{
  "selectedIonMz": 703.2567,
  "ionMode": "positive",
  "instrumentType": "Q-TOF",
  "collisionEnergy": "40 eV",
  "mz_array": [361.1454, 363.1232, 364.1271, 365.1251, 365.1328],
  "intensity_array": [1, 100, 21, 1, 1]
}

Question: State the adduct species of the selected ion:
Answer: [2M+Na]+
Question: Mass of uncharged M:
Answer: 340.1336
Question: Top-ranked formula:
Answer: C18H17FN4O2
Question: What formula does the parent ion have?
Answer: C36H34F2N8NaO4+
